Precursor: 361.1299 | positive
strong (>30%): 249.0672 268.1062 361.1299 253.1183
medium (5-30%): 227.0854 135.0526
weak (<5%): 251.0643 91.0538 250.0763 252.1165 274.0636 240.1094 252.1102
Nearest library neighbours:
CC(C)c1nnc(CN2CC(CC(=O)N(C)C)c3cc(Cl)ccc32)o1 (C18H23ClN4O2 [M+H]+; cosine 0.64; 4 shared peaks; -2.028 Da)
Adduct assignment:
[M+Na]+
Which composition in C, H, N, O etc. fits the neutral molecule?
C15H22N4O3S
Report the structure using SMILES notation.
C(C)Cc1nc(CNc2ccc(C)c(S(=O)(=O)N(C)C)c2)no1
Instrument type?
Bruker timsTOF Pro 2
Energy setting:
stepped 20/40/60 eV
CCS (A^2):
183.7
